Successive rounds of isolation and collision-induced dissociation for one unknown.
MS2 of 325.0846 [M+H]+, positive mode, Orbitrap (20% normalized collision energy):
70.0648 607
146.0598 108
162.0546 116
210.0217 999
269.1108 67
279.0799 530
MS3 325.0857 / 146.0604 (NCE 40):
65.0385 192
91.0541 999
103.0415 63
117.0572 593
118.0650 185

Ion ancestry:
C14H17N2O5S+, minus C5H9NO4S gives C9H8NO+
Formula: C14H16N2O5S
Smiles: CN1C(=O)Cc2cc(S(=O)(=O)N3CCCC3C(=O)O)ccc21
